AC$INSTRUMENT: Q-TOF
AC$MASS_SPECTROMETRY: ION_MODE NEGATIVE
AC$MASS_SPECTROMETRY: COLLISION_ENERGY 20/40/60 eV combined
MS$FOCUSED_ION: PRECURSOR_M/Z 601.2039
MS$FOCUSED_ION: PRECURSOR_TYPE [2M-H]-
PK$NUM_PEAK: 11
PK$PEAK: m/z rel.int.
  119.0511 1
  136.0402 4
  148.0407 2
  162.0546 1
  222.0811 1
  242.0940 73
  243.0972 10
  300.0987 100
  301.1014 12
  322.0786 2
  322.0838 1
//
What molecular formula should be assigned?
C15H15N3O4
What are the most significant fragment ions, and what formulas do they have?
300.0987 C15H14N3O4-; 242.0940 C13H12N3O2-; 136.0402 C7H6NO2-
Please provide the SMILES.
O=C(O)COc1cccc(C(=O)N2CCc3[nH]ncc3C2)c1
Substance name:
2-(3-{1H,4H,5H,6H,7H-pyrazolo[4,3-c]pyridine-5-carbonyl}phenoxy)acetic acid
